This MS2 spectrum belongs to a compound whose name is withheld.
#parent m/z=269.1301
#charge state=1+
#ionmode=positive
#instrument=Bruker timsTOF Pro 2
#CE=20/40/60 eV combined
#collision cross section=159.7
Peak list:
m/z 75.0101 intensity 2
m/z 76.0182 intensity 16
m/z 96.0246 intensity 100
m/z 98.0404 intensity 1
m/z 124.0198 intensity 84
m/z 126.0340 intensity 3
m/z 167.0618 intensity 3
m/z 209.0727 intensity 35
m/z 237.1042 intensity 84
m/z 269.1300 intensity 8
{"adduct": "[M+H]+", "formula": "C13H17FN2O3", "smiles": "COCCC1COCCN1C(=O)c1cncc(F)c1"}
